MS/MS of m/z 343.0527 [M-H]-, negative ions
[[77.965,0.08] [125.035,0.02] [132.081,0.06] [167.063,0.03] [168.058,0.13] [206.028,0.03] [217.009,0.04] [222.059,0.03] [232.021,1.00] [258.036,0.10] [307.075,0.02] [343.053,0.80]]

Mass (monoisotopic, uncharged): 344.0598. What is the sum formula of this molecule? C14H17ClN2O4S. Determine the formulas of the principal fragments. 258.036 C11H13ClNO2S-; 232.021 C9H11ClNO2S-; 217.009 C10H5N2O2S-; 77.965 NO2S-. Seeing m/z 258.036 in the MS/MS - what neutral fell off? C3H3NO2. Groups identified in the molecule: imide; sulfonamide; benzene ring; aryl chloride. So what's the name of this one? 2-chloro-N-(1-methyl-2,5-dioxopyrrolidin-3-yl)-5-(propan-2-yl)benzene-1-sulfonamide. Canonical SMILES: CC(C)c1ccc(Cl)c(S(=O)(=O)NC2CC(=O)N(C)C2=O)c1. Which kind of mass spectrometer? Bruker timsTOF Pro 2. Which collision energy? stepped 20/40/60 eV. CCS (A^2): 177.2.
